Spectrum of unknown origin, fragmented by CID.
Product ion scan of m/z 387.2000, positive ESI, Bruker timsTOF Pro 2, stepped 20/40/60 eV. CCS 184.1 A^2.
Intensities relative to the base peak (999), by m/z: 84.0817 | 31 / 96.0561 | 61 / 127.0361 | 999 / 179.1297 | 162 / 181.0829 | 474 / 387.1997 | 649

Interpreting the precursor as [M+H]+ gives M = 387.2000 - 1.0073, i.e. 386.1927 Da.
80 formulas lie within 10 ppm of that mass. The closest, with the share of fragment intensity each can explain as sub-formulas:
C16H22N10O2 0.0 ppm, 100%
C18H25F3N4O2 -0.6 ppm, 100%
C21H24F2N4O +2.3 ppm, 100%
C15H26N6O6 +3.5 ppm, 100%
Fragment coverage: C21H24F2N4O equals C16H22N10O2. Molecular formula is C21H24F2N4O (+2.3 ppm, RDBE 11).
Interpretation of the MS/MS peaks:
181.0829 C11H11F2+, loss of C10H14N4O
179.1297 C9H15N4+, loss of C12H10F2O
127.0361 C7H5F2+, loss of C14H20N4O
96.0561 C4H6N3+, loss of C17H19F2NO
84.0817 C5H10N+, loss of C16H15F2N3O; tetrahydropyridinium (piperidine type)
The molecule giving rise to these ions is O=C(N1CCC(Nc2cccnn2)CC1)C1(c2ccc(F)cc2F)CCCC1 (C21H24F2N4O).
